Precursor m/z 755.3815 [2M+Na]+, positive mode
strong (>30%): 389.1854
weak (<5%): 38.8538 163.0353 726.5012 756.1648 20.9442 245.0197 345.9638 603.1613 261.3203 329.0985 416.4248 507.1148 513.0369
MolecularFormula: C22H26N2O3
Instrument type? Bruker timsTOF Pro 2
Energy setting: stepped 20/40/60 eV
CCS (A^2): 264.2
